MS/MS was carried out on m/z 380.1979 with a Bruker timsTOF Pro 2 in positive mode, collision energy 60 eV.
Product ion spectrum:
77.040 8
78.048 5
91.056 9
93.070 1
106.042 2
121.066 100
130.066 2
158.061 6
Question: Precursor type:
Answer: [M+H]+
Question: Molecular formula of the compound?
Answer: C22H25N3O3
Question: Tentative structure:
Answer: COc1ccc(CN(C(=O)c2ccc3c(c2)CCC(N)C(=O)N3)C2CC2)cc1
